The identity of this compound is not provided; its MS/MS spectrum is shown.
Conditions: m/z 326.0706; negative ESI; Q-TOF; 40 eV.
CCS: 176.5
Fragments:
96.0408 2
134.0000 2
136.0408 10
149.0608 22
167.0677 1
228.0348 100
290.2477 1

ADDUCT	[M-H]-
PRECURSOR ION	C14H16NO6S-
FRAGMENTS	228.0348 C9H10NO4S-; 149.0608 C9H9O2-
FORMULA	C14H17NO6S
RDBE	7
GROUPS	carboxylic acid, sulfonamide, benzene ring
SMILES	O=C(O)C1CC(NS(=O)(=O)c2ccc3c(c2)OCCCO3)C1
